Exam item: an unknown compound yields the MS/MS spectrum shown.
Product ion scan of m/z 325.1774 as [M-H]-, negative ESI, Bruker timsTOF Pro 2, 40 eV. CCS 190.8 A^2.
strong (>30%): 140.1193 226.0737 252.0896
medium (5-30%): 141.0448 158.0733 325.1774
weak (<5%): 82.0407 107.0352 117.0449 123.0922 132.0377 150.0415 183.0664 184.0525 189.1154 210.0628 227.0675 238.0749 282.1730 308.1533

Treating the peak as [M-H]- leaves a neutral of 325.1774 + 1.0073 = 326.1847 Da.
Searched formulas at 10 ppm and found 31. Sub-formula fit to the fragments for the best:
C17H22N6O -2.6 ppm, 99%
C9H24ClFN10 -3.4 ppm, 94%
C14H23FN6O2 -6.1 ppm, 95%
C15H27N4O2P -7.6 ppm, 95%
Scoring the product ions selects C17H22N6O (mass error -2.6 ppm, RDBE 10).
Working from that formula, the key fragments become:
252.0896 C13H10N5O-, loss of C4H11N
226.0737 C11H8N5O-, loss of C6H13N
Confirmed: CC(C)CC(CN)Nc1nc2c(cnn2-c2ccccc2)c(=O)[nH]1 (C17H22N6O).
